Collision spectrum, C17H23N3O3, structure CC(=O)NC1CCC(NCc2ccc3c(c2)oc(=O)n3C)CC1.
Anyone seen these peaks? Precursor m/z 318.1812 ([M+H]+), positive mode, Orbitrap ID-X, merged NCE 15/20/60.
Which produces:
data = [
    (77.0383, 4),
    (91.0540, 5),
    (95.0489, 5),
    (103.0414, 6),
    (118.0650, 22),
    (162.0550, 100)
]
